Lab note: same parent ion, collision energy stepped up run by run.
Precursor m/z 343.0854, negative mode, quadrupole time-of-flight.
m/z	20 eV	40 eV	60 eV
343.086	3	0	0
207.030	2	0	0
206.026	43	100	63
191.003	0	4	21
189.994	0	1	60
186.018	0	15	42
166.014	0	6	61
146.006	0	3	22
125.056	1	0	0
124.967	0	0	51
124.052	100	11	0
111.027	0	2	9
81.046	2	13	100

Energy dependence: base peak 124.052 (C5H6N3O-) at low CE -> 81.046 (C4H5N2-) at high CE.
Question: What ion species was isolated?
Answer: [M-H]-
Question: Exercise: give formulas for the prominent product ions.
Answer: 206.026 C8H7F3NS-, 189.994 C7H3F3NS-, 166.014 C8H5FNS-, 124.052 C5H6N3O-, 81.046 C4H5N2-
Question: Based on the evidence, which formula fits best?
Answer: C14H15F3N4OS
Question: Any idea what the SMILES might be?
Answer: c1cn[nH]c1CC(=O)N1CCCC(c2nc(C(F)(F)F)cs2)C1
